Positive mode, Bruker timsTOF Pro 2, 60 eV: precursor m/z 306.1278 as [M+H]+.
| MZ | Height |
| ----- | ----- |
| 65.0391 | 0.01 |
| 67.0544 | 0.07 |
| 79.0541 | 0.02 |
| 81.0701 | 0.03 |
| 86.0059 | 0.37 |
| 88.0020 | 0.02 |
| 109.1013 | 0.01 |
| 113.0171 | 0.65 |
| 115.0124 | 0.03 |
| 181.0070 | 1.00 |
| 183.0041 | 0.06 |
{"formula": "C15H19N3O2S", "smiles": "N(CCC1=CCCCC1)C(=O)c1cnc2n(c1=O)CCS2", "name": "N-[2-(cyclohex-1-en-1-yl)ethyl]-5-oxo-2H,3H,5H-[1,3]thiazolo[3,2-a]pyrimidine-6-carboxamide"}
